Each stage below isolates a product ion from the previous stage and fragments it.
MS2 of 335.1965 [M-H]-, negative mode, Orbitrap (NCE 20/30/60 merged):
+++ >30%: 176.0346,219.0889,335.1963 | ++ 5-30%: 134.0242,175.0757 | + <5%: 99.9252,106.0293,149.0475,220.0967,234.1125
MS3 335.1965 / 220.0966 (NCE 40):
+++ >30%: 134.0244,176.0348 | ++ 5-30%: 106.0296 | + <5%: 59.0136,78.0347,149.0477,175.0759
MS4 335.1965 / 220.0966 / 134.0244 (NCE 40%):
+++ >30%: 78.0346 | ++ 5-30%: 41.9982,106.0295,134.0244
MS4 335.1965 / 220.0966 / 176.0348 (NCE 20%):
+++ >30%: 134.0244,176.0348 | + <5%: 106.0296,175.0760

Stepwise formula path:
C18H27N2O4-, minus C6H13NO gives C12H14NO3-, minus C3H8 gives C9H6NO3-
formula	C18H28N2O4
class	Organooxygen compounds / Carbonyl compounds
smiles	CCCC(=O)Nc1ccc(OCC(O)CNC(C)C)c(C(C)=O)c1
name	acebutolol
